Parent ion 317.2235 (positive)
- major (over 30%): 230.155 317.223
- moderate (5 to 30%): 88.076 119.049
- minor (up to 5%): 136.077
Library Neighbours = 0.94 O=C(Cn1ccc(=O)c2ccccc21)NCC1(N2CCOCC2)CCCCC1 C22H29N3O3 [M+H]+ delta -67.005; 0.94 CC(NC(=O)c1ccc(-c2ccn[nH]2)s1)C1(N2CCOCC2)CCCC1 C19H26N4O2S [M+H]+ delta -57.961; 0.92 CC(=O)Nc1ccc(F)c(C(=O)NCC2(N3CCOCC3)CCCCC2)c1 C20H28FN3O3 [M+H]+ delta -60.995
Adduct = [M+H]+
Neutral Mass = 316.2151
Candidate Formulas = C16H29FN2O3 (0.0 ppm), C17H33O3P (-1.6 ppm), C19H28N2O2 (+3.6 ppm), C9H26F2N8O2 (+4.9 ppm), C16H32N2O2S (-7.0 ppm); 13 CHNOPSFCl formulas within 10 ppm
Formula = C19H28N2O2
Smiles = Cc1ccc(C(=O)NCC2(N3CCOCC3)CCCCC2)cc1
Instrument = Bruker timsTOF Pro 2
Collision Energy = 20 eV
Ccs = 178.5
